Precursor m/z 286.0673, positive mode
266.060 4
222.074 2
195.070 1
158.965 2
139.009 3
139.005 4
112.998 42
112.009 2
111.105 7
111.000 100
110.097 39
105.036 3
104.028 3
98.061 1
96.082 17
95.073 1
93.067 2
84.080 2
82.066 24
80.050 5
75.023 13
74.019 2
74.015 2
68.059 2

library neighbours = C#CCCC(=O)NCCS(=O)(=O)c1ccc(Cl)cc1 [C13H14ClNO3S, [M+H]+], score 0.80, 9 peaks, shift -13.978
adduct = [M+H-H2O]+
formula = C13H18ClNO3S
groups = alcohol; sulfonamide; benzene ring; piperidine; aryl chloride
smiles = C(C)(O)C1CCCCN1S(=O)(=O)c1cccc(Cl)c1
instrument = Bruker timsTOF Pro 2
collision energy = 40 eV
ccs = 157.7
